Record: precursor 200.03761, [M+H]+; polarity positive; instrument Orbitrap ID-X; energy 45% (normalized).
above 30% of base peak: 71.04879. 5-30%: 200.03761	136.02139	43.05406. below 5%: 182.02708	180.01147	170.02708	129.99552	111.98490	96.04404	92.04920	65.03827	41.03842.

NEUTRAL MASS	199.0303
CANDIDATE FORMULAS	C8H9NO3S (+0.1 ppm), C6H11F2NS2 (+1.2 ppm), C9H2FN5 (+4.6 ppm), C8H7ClFN3 (-4.6 ppm); 5 CHNOPSFCl formulas within 5 ppm
FORMULA	C8H9NO3S
FRAGMENTS	182.02708 C8H8NO2S+, 136.02139 C7H6NS+, 129.99552 C4H4NO2S+, 71.04879 C4H7O+, 43.05406 C3H7+, 41.03842 C3H5+
SMILES	O=C(O)c1csc(C2CCCO2)n1
